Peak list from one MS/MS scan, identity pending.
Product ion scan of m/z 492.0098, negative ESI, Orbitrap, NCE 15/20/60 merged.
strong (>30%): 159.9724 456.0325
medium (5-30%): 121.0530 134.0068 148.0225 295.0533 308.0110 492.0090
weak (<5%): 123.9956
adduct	[M+Cl]-
formula	C22H17Cl2N3O2S
smiles	s1c(COc2ccc(NC(=O)Nc3ccc(Cl)c(Cl)c3)c(C)c2)nc2ccccc12
name	diflapolin
